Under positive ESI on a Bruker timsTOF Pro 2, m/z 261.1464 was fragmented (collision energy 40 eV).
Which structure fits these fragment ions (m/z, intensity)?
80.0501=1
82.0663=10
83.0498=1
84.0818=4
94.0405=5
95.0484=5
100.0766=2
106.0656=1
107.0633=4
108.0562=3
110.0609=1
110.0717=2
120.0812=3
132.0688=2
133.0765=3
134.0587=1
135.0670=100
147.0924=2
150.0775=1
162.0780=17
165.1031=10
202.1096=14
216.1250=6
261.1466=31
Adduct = [M+H]+
Formula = C12H16N6O
Smiles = Cc1nc2ccc(N3CC(C)C(C(N)=O)C3)nn2n1
